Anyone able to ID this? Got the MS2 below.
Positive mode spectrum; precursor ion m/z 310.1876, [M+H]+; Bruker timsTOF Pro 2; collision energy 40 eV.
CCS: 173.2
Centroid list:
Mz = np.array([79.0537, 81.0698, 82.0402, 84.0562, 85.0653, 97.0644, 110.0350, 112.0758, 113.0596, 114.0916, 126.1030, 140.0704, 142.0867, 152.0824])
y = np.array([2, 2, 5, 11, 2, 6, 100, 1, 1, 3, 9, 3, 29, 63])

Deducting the [M+H]+ adduct from the precursor gives 310.1876 - 1.0073 = 309.1803 Da.
13 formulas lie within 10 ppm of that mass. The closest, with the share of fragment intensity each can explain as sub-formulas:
C14H23N5O3 +0.8 ppm, 100%
C12H20FN9 -7.3 ppm, 86%
C14H23F4N3 -8.0 ppm, 84%
C12H22F3N5O +8.7 ppm, 31%
C14H28FNO3S +9.5 ppm, 29%
No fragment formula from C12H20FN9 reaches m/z 142.0867, yet C14H23N5O3 explains it as C7H12NO2+.
Note: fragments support C14H23N5O3 best. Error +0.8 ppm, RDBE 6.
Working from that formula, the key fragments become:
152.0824 C7H10N3O+, loss of C7H14N2O2
142.0867 C7H12NO2+, loss of C7H12N4O
126.1030 C6H12N3+, loss of C8H12N2O3
110.0350 C4H4N3O+, loss of C10H20N2O2
97.0644 C6H9O+, loss of C8H15N5O2
84.0562 C3H6N3+, loss of C11H18N2O3
82.0402 C3H4N3+, loss of C11H20N2O3
Explained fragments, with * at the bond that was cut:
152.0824 *C(=O)Nc1ccnn1CCC
142.0867 *CC1(C(N)=O)CCOCC1
126.1030 *Nc1ccnn1CCC
110.0350 *C(=O)Nc1ccnn1*
Conclusion: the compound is CCCn1nccc1NC(=O)NCC1(C(N)=O)CCOCC1, formula C14H23N5O3.
